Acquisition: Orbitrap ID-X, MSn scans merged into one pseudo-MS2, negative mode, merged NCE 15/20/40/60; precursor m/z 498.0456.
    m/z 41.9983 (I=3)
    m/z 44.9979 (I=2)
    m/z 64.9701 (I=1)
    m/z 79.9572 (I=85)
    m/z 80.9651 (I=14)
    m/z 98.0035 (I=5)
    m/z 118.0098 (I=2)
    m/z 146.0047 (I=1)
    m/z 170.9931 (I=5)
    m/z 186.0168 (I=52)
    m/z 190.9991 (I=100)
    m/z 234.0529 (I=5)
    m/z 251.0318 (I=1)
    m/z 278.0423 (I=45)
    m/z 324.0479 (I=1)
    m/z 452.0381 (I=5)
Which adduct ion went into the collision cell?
[M+HCOO]-
Candidate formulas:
C18H13F6NO4S (+1.0 ppm), C21H12F5NO3S (+3.5 ppm), C18H16F5NO3S2 (-3.9 ppm); 182 CHNOPSFCl formulas within 5 ppm
Formula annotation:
C18H13F6NO4S
Key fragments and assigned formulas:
452.0381 C18H12F6NO4S-; 190.9991 C4H6F3O3S-; 186.0168 C8H3F3NO-; 80.9651 HO3S-; 79.9572 O3S-
Neutral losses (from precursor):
CH2O2 (formic acid from the adduct) to 452.0381
Superclass/class:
Benzenoids > Benzene and substituted derivatives > Diphenylethers
What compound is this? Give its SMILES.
N#Cc1c(Oc2cccc(OS(=O)(=O)CCCC(F)(F)F)c2)cccc1C(F)(F)F
Name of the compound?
BAY 59-3074
